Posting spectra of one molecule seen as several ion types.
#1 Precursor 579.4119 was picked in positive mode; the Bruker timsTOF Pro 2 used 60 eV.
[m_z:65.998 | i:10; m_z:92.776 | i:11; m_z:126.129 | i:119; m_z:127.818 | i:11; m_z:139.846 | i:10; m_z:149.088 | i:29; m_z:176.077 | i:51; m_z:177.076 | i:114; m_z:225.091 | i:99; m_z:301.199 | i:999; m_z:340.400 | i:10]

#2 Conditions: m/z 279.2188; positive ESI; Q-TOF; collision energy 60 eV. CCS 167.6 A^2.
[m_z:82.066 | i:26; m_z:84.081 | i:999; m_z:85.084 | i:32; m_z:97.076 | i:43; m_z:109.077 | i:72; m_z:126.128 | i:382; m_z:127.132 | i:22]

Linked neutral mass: 278.2113 from 579.4119 as [2M+Na]+; 278.2115 from 279.2188 as [M+H]+
{"formula": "C15H26N4O", "fragments": "from the [2M+Na]+ precursor, 301.199 C15H26N4NaO+; 176.077 C7H11N3NaO+; 126.129 C8H16N+", "smiles": "CC(C)N1CCCCC1C(=O)NCCc1nccn1C"}
